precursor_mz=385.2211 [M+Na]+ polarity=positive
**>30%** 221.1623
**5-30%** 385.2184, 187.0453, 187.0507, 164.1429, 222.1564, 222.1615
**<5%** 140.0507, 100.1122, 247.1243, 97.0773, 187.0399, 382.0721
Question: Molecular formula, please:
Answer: C19H30N4O3
Question: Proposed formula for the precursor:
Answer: C19H30N4NaO3+
Question: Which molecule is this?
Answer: 3-(1-ethyl-2-oxo-1,2-dihydropyridin-3-yl)-1-[1-(2-hydroxycyclohexyl)piperidin-4-yl]urea
Question: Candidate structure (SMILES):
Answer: CCn1cccc(NC(=O)NC2CCN(C3CCCCC3O)CC2)c1=O
Question: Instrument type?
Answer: Bruker timsTOF Pro 2
Question: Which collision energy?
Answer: stepped 20/40/60 eV
Question: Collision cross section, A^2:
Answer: 196.2
